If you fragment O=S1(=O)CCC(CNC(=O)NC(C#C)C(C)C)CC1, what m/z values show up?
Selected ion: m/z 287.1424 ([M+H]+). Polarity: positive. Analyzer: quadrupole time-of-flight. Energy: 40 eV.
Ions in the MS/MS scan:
77.038, 3.5% "C6H5+"; 79.055, 23.3% "C6H7+"; 81.070, 100.0% "C6H9+"; 83.086, 4.1% "C6H11+"; 98.097, 4.9% "C6H12N+"; 141.103, 2.0% "C7H13N2O+"; 147.048, 77.8% "C6H11O2S+"; 164.074, 3.0% "C6H14NO2S+"
Ion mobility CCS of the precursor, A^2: 167.2
